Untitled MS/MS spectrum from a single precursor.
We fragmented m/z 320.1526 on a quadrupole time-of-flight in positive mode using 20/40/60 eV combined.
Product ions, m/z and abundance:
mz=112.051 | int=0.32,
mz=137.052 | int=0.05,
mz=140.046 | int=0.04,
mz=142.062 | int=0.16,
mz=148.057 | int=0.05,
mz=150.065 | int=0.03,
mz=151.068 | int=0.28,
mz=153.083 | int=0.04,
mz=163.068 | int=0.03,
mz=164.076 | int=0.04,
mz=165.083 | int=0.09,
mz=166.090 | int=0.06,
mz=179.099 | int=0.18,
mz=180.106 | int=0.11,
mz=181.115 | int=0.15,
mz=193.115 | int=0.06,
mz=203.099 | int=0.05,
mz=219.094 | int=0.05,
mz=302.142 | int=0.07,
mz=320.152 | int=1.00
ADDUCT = [M+H]+
NEUTRAL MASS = 319.1445
FORMULA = C15H18FN5O2
SMILES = CN1CCCN(C(=O)Cn2ncn(C)c2=O)c2ccc(F)cc21
